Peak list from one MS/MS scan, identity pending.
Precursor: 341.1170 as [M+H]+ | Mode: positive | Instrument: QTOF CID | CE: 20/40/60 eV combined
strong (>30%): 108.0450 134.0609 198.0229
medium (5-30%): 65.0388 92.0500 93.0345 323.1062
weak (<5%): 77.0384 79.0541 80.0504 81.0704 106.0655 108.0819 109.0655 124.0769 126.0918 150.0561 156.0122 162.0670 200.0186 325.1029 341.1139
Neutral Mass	340.1093
Precursor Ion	C15H21N2O5S+
Fragments	198.0229 C8H8NO3S+, 134.0609 C8H8NO+, 108.0450 C6H6NO+
Formula	C15H20N2O5S
Rdbe	7
Groups	carboxylic acid; amide; sulfonamide; benzene ring; pyrrolidine
Smiles	CC(=O)Nc1ccc(S(=O)(=O)N2CCCC2CCC(=O)O)cc1
